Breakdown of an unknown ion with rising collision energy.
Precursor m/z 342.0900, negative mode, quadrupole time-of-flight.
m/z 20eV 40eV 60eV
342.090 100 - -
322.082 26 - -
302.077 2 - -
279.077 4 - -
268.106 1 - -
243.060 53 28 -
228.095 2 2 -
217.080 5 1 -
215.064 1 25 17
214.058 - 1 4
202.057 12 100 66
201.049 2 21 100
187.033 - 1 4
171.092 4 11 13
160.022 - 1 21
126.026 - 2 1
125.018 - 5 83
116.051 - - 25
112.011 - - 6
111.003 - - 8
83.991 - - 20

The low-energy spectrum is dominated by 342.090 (C15H15F3N3OS-), the high-energy spectrum by 201.049 (C11H9N2S-).
{"adduct": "[M-H]-", "fragments": "322.082 C15H14F2N3OS-, 243.060 C13H11N2OS-, 215.064 C12H11N2S-, 202.057 C11H10N2S-, 201.049 C11H9N2S-, 171.092 C11H11N2-, 125.018 C5H5N2S-, 83.991 C3H2NS-", "formula": "C15H16F3N3OS", "smiles": "Cc1[nH]c(SCC(=O)NCC(F)(F)F)nc1Cc1ccccc1", "name": "2-[(4-benzyl-5-methyl-1H-imidazol-2-yl)sulfanyl]-N-(2,2,2-trifluoroethyl)acetamide"}
